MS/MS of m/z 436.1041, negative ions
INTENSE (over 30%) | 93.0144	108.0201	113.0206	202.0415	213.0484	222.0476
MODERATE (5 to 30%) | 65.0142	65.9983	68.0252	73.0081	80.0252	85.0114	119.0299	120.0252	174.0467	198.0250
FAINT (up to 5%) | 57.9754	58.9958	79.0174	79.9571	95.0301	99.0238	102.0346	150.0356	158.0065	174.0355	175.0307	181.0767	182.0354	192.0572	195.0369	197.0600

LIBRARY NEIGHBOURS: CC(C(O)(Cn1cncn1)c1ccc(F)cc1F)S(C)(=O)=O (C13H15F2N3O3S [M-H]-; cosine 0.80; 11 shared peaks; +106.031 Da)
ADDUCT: [M-H]-
FORMULA: C22H17F2N5OS
GROUPS: alcohol; nitrile; benzene ring; thiazole; aryl fluoride
SMILES: CC(c1nc(-c2ccc(C#N)cc2)cs1)C(O)(Cn1cncn1)c1cc(F)ccc1F
NAME: Isavuconazole
INSTRUMENT: Orbitrap ID-X, MSn scans merged into one pseudo-MS2
COLLISION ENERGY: merged NCE 15/20/40/60
